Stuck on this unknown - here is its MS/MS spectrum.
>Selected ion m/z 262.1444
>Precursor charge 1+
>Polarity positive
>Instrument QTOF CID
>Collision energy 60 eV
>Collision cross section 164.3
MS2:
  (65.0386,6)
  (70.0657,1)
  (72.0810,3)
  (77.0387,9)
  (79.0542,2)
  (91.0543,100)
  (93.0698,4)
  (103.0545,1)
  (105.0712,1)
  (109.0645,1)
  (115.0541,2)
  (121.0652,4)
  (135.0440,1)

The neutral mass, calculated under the [M+H-NH3]+ assumption, is 262.1444 + 16.0193 = 278.1637 Da.
13 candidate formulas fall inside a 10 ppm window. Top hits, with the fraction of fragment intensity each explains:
C8H22N8OS -0.2 ppm, 98%
C15H22N2O3 +2.3 ppm, 100%
C13H19FN6 -6.7 ppm, 99%
C13H19FN6 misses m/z 135.0440; C15H22N2O3 gets it as C8H7O2+.
Fragment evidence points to C15H22N2O3; deviation +2.3 ppm, 6 rings plus double bonds.
Fragment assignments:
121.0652 C8H9O+, loss of C7H11NO2
93.0698 C7H9+, loss of C8H11NO3
91.0543 C7H7+, loss of C8H13NO3
77.0387 C6H5+, loss of C9H15NO3; phenyl
65.0386 C5H5+, loss of C10H15NO3
Candidate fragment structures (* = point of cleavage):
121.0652 *COc1cccc(C)c1
93.0698 *c1cccc(C)c1
91.0543 *c1cccc(C)c1
77.0387 *c1cccc(*)c1
It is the C15H22N2O3 compound drawn as Cc1cccc(OCCC(=O)NCC(C)(C)C(N)=O)c1.
